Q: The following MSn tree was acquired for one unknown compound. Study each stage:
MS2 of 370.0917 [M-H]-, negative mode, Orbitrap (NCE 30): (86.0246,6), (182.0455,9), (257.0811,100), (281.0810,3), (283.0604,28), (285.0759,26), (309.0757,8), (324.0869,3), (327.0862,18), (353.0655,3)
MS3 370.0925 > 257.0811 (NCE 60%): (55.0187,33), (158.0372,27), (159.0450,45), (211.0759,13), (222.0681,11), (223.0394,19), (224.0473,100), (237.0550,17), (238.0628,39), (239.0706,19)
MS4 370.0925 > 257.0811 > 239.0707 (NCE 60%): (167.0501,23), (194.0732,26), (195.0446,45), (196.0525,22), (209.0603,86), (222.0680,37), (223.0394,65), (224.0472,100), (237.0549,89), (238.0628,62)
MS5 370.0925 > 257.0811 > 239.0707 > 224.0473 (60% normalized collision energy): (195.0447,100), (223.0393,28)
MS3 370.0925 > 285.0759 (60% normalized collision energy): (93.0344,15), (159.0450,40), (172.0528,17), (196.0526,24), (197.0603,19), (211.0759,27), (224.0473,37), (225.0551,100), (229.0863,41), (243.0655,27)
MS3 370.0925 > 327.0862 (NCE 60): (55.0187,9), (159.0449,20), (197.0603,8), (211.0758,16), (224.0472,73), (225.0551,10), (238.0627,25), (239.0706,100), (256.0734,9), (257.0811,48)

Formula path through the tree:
C19H16NO7- -(C4H3NO3)-> C15H13O4- -(H2O)-> C15H11O3- -(CH3)-> C14H8O3-
C19H16NO7- -(C3H3NO2)-> C16H13O5-
C19H16NO7- -(CHNO)-> C18H15O6-
What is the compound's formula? C19H17NO7. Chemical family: Tetracyclines. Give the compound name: Incyclinide. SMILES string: C12Cc3cccc(O)c3C(O)=C1C(=O)C1(O)C(O)=C(C(N)=O)C(=O)CC1C2.
